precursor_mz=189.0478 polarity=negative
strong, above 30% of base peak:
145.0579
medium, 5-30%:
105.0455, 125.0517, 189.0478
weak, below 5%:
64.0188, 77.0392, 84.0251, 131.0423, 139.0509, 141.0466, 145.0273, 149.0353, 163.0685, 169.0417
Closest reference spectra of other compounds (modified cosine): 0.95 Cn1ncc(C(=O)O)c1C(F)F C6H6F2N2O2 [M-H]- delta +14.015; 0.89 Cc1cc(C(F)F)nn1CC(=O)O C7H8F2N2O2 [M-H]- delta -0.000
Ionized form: [M-H]-
Formula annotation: C7H8F2N2O2
Main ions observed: 145.0579 C6H7F2N2-, 141.0466 C6H6FN2O-, 139.0509 C6H7N2O2-, 125.0517 C6H6FN2-, 105.0455 C6H5N2-
Losses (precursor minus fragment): CO2 (carbon dioxide) to 145.0579
Write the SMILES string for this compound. C(=O)(O)c1c(C)nn(C)c1C(F)F
Instrument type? Orbitrap ID-X
Collision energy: 20% (normalized)
